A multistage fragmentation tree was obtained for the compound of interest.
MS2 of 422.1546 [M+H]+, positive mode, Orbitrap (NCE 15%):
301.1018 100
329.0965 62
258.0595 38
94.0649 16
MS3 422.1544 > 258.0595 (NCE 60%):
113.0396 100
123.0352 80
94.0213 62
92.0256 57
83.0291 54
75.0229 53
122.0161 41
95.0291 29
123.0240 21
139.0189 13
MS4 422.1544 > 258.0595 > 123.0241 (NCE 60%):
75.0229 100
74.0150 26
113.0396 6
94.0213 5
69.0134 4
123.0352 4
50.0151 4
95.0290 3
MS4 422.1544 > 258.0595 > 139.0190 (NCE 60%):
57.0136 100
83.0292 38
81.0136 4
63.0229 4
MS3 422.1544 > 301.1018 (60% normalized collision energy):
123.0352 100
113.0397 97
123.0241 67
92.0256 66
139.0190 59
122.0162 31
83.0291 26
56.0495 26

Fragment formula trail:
C20H25FN3O4S+ -(C9H12N2O)-> C11H13FNO3S+ -(C4H9NO2S)-> C7H4FO+
C20H25FN3O4S+ -(C7H7NO)-> C13H18FN2O3S+
1. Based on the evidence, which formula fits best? C20H24FN3O4S
2. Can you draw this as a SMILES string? c1cccc(NC(=O)C(C)NC(=O)c2ccc(F)c(S(=O)(=O)N(CC)CC)c2)c1
